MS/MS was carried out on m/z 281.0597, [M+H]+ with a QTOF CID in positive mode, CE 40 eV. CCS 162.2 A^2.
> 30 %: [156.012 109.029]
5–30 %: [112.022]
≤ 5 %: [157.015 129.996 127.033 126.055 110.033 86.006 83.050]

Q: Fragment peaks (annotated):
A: 156.012 C6H6NO2S+; 112.022 C5H6NS+; 109.029 C6H5O2+
Q: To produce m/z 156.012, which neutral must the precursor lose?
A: C6H7NO2
Q: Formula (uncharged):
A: C12H12N2O4S
Q: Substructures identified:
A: carboxylic acid, amide, furan, thiazole
Q: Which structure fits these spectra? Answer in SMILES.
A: o1c(C)ccc1C(=O)NC(C)c1ncc(C(=O)O)s1
